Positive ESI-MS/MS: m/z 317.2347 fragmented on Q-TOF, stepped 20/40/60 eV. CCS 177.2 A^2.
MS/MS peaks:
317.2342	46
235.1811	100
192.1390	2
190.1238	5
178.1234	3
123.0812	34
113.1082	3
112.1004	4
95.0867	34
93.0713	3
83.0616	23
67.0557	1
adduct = [M+H]+
precursor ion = C18H29N4O+
formula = C18H28N4O
rdbe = 7
groups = amide, tertiary amine, piperazine, imidazole
smiles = CCN1CCN(C(=O)C2=CCCCCC2)CC1c1nccn1C
